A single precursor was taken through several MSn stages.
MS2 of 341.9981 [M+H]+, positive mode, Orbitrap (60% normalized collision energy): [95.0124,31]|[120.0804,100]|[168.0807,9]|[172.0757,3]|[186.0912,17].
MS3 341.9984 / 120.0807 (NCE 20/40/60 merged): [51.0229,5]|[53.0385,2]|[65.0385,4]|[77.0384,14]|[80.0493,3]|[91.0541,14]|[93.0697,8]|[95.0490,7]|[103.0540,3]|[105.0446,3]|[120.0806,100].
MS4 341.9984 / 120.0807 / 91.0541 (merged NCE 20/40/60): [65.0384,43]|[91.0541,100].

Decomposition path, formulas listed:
C13H13INO2+, minus C5H3IO2 gives C8H10N+, minus CH3N gives C7H7+
{"formula": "C13H12INO2", "smiles": "Cc1cc(NC(=O)c2ccco2)c(C)cc1I"}
